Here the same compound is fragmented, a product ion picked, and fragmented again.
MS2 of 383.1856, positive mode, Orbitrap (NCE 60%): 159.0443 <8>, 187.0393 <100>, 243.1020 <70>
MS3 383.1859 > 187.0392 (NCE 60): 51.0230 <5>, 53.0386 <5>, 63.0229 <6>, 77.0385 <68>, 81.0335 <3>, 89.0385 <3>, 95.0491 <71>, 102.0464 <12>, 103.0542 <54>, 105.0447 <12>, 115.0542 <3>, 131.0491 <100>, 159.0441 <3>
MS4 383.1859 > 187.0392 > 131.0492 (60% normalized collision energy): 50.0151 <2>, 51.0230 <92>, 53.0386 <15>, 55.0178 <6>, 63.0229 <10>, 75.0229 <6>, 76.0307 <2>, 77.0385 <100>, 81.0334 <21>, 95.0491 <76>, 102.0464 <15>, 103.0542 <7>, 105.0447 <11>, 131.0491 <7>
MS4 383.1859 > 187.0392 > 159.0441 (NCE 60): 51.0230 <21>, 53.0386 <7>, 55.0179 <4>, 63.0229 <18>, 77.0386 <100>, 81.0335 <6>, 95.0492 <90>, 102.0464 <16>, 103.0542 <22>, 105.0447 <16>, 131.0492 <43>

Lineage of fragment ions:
C23H27O5+ -(C12H20O2)-> C11H7O3+ -(C2O2)-> C9H7O+
C23H27O5+ -(C12H20O2)-> C11H7O3+ -(CO)-> C10H7O2+
Precursor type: [M+H]+
Chemical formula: C23H26O5
SMILES: CC1(C)CC(=O)C2=C(C1)OC1=C(C(=O)CC(C)(C)C1)C2c1ccc(O)cc1O
